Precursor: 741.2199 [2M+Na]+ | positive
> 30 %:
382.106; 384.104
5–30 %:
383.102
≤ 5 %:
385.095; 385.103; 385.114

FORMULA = C17H18ClN5O2
PRECURSOR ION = C34H36Cl2N10NaO4+
INSTRUMENT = Bruker timsTOF Pro 2
COLLISION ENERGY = 40 eV
CCS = 261.8
